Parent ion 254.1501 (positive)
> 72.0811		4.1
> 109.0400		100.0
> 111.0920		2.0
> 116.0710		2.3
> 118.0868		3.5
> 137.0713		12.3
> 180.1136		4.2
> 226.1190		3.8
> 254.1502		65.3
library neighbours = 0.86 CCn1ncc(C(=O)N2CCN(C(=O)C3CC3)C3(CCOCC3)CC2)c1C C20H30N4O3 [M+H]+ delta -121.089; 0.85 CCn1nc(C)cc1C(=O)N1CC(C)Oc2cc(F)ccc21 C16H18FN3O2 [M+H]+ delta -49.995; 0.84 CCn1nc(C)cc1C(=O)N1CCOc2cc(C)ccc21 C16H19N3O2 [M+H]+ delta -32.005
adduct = [M+H]+
candidate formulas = C12H19N3O3 (+0.7 ppm), C9H20FN3O4 (-3.8 ppm), C10H24NO4P (-5.8 ppm), C11H24ClNO3 (-6.5 ppm); 8 CHNOPSFCl formulas within 10 ppm
formula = C12H19N3O3
smiles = c1c(C)nn(CC)c1C(=O)N(CCC)CC(=O)O
instrument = Bruker timsTOF Pro 2
collision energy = stepped 20/40/60 eV
ccs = 158.7
